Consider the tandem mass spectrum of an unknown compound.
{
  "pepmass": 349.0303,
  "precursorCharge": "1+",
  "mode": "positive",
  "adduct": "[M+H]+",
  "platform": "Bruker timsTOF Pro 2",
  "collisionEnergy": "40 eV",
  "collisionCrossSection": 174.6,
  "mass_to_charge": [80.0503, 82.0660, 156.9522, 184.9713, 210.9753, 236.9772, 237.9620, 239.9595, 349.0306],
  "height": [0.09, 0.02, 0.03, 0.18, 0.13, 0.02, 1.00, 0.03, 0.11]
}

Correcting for [M+H]+, the parent compound comes out at 349.0303 - 1.0073 = 348.0230 Da.
The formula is C14H13BrN4O2 (+2.4 ppm, RDBE 10).
Fragment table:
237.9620 C8H5BrN3O+, loss of C6H9NO
80.0503 C5H6N+, loss of C9H8BrN3O2
With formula C14H13BrN4O2, the structure that explains the spectrum is N#CC1(C(=O)Nc2cnc3c(Br)cccn23)CCOCC1.
